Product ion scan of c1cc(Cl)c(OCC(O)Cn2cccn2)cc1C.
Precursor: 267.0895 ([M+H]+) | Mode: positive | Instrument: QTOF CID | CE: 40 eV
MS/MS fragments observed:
69.0451 (13, C3H5N2+), 81.0449 (56, C4H5N2+), 91.0546 (31, C7H7+), 95.0606 (10, C5H7N2+), 107.0497 (5, C7H7O+), 107.0608 (25, C6H7N2+), 109.0763 (11, C6H9N2+), 115.0548 (32, C9H7+), 117.0704 (26, C9H9+), 125.0161 (25, C7H6Cl+), 125.0716 (100, C6H9N2O+), 127.0316 (7, C7H8Cl+), 131.0498 (24, C9H7O+), 145.0660 (26, C10H9O+), 146.0732 (35), 153.0474 (9, C9H10Cl+), 155.0269 (5, C8H8ClO+)
